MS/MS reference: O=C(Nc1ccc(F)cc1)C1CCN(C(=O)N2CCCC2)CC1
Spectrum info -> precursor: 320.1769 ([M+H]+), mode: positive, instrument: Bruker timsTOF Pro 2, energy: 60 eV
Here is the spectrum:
{"peak_mz": [110.0405, 98.0604, 83.0291, 88.0216, 138.0360, 84.0805, 121.0652, 94.0655, 112.0762, 67.0543, 122.0400, 95.0293, 150.0719, 77.0391, 91.0540, 162.0727],
 "I": [100, 30, 16, 13, 13, 11, 8, 7, 6, 5, 5, 4, 4, 4, 4, 3]}
Ion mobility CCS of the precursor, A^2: 177.0
